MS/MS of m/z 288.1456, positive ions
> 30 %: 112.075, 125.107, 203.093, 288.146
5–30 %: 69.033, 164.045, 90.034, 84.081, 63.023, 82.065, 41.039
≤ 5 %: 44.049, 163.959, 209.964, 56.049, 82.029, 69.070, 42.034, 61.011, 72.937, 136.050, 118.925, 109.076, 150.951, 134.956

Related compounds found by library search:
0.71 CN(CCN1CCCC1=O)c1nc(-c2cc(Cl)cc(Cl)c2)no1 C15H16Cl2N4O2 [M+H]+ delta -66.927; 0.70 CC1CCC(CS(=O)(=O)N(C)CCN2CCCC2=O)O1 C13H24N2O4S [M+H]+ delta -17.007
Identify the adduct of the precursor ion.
[M+H]+
Best-fit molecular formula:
C14H17N5O2
Which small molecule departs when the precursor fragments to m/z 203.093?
C4H7NO
Putative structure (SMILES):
CN(CCN1CCCC1=O)C(=O)c1cccc2ncnn12
Instrument:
Orbitrap ID-X, MSn scans merged into one pseudo-MS2
Energy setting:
NCE 20/30/40/60 merged
